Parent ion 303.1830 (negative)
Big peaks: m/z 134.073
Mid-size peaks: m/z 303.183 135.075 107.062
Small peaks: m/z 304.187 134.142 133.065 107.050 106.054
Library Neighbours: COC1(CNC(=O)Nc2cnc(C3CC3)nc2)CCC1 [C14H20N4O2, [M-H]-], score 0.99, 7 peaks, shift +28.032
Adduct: [M-H]-
Formula: C16H24N4O2
Fragments: 134.073 C7H8N3-; 107.062 C6H7N2-
Rdbe: 7
Name: 1-(2-cyclopropylpyrimidin-5-yl)-3-{[1-(2-methoxyethyl)cyclobutyl]methyl}urea
Smiles: COCCC1(CNC(=O)Nc2cnc(C3CC3)nc2)CCC1
Instrument: Bruker timsTOF Pro 2
Collision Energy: stepped 20/40/60 eV
Ccs: 183.3
